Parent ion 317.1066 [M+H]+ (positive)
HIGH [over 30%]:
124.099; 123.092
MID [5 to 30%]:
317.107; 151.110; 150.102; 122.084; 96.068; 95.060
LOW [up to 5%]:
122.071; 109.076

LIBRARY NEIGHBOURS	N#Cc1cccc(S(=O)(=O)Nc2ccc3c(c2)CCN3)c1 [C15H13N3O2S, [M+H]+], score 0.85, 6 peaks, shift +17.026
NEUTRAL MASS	316.0994
CANDIDATE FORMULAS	C15H16N4O2S (-0.2 ppm), C15H22ClO3P (-0.6 ppm), C10H11F3N8O (-4.6 ppm); 29 CHNOPSFCl formulas within 5 ppm
FORMULA	C15H16N4O2S
FRAGMENTS	150.102 C8H12N3+, 124.099 C7H12N2+, 123.092 C7H11N2+, 122.084 C7H10N2+, 96.068 C5H8N2+
GROUPS	nitrile; sulfonamide; benzene ring; imidazole
SMILES	CCn1cnc2c1CN(S(=O)(=O)c1ccc(C#N)cc1)CC2
NAME	4-({3-ETHYL-3H,4H,5H,6H,7H-IMIDAZO[4,5-C]PYRIDIN-5-YL}SULFONYL)BENZONITRILE
INSTRUMENT	Orbitrap ID-X
COLLISION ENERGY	45% (normalized)
